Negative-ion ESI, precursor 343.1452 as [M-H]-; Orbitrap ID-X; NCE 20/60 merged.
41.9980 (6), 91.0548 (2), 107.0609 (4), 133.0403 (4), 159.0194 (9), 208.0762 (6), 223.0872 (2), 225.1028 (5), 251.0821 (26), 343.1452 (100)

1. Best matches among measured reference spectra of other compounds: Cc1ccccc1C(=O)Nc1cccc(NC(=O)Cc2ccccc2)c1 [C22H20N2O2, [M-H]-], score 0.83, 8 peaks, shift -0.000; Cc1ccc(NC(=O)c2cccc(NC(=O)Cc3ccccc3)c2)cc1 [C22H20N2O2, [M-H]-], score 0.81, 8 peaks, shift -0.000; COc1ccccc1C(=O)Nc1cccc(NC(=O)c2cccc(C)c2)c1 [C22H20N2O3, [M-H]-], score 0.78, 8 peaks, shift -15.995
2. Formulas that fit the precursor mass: C22H20N2O2 (0.0 ppm), C15H30Cl2O4 (+1.1 ppm), C15H17FN8O (+4.5 ppm); 30 CHNOPSFCl formulas within 5 ppm
3. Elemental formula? C22H20N2O2
4. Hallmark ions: 41.9980 = cyanate
5. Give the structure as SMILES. Cc1ccc(C(=O)Nc2cccc(NC(=O)c3ccc(C)cc3)c2)cc1
